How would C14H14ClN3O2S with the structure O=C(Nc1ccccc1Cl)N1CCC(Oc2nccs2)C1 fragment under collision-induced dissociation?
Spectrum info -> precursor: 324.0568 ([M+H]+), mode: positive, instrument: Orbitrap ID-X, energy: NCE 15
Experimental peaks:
strong (>30%): 223.063 70.065
medium (5-30%): 197.038 324.057
weak (<5%): 96.044
